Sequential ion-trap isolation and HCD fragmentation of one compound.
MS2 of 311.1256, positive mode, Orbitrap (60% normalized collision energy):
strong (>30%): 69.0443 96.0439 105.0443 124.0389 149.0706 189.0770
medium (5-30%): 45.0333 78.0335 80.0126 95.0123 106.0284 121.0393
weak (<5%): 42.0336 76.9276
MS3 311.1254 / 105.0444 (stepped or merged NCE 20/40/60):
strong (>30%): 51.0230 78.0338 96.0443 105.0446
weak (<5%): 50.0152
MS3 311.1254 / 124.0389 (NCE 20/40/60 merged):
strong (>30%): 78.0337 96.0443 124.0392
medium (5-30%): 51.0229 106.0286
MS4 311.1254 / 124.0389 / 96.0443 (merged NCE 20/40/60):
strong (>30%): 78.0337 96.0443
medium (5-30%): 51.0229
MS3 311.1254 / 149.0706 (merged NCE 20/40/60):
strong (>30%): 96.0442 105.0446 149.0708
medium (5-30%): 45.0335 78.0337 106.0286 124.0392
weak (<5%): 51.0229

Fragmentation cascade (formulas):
C15H15N6O2+, minus C9H10N4O2 gives C6H5N2+
C15H15N6O2+, minus C7H6N4O gives C8H9N2O+
Adduct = [M+H]+
Formula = C15H14N6O2
Smiles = c1cccc(C(=O)NCCn2nc(-n3cccn3)ccc2=O)n1
